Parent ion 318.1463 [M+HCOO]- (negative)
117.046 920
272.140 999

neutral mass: 273.1477
candidate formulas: C8H19N9S (-1.2 ppm), C15H19N3O2 (+1.4 ppm), C12H20FN3O3 (-2.8 ppm); 8 CHNOPSFCl formulas within 5 ppm
formula: C15H19N3O2
fragments: 272.140 C15H18N3O2-; 117.046 C7H5N2-
smiles: O=C(NCC(O)C1CCCC1)c1cc2cccnc2[nH]1
instrument: Orbitrap ID-X
collision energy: stepped or merged NCE 15/20/60
